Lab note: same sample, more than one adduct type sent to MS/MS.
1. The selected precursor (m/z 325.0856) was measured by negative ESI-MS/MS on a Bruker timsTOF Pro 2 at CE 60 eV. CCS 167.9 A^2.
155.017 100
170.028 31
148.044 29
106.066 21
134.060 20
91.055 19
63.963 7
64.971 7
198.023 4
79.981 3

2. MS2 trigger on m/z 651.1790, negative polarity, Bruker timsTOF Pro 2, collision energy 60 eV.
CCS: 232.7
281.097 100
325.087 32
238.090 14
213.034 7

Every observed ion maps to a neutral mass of 326.0929 from 325.0856 as [M-H]-; 326.0931 from 651.1790 as [2M-H]-.
1. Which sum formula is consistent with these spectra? C14H18N2O5S
2. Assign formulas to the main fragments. from the [2M-H]- precursor, 281.097 C13H17N2O3S-; 238.090 C12H16NO2S-; 213.034 C8H9N2O3S-
3. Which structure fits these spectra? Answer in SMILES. Cc1ccc(S(=O)(=O)N2CCCC(C(=O)O)C2)cc1C(N)=O
4. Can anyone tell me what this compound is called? 1-(3-carbamoyl-4-methylbenzenesulfonyl)piperidine-3-carboxylic acid
